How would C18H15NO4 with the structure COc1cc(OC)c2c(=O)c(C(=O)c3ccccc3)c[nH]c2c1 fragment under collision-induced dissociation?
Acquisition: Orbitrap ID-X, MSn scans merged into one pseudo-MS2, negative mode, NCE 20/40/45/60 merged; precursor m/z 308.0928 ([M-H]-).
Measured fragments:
65.9985; 8
130.0299; 8
131.0377; 11
142.0298; 11 = C9H4NO-
148.0404; 23
159.0325; 12 = C9H5NO2-
186.0195; 32 = C10H4NO3-
188.0350; 13 = C10H6NO3-
249.0430; 23 = C15H7NO3-
262.0507; 15 = C16H8NO3-
263.0586; 18 = C16H9NO3-
264.0664; 100 = C16H10NO3-
277.0379; 14 = C16H7NO4-
292.0614; 43 = C17H10NO4-
293.0691; 32 = C17H11NO4-
308.0928; 80 = C18H14NO4-
